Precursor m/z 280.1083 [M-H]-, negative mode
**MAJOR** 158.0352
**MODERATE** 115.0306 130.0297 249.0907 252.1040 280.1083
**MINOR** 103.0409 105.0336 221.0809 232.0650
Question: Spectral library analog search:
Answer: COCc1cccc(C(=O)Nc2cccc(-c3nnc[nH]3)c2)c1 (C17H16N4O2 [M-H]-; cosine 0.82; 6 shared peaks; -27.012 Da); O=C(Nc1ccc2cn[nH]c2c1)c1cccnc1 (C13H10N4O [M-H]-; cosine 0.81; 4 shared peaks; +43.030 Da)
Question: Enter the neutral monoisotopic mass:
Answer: 281.1164
Question: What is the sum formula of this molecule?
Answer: C16H15N3O2
Question: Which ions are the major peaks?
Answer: 249.0907 C15H11N3O-, 158.0352 C8H4N3O-, 130.0297 C8H4NO-, 115.0306 C7H3N2-
Question: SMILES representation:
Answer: c12[nH]ncc1cccc2NC(=O)c1ccc(COC)cc1
Question: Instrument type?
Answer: Bruker timsTOF Pro 2
Question: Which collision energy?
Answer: 40 eV
Question: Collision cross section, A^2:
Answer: 184.2
